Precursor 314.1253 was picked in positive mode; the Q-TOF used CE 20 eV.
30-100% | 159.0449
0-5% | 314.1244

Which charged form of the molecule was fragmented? [M+H]+. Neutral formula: C15H15N5O3. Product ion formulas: 159.0449 C10H7O2+. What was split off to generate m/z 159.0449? C5H9N5O. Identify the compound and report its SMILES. C(=O)(c1c(C)oc2ccccc12)N1CCOC(c2nnn[nH]2)C1.
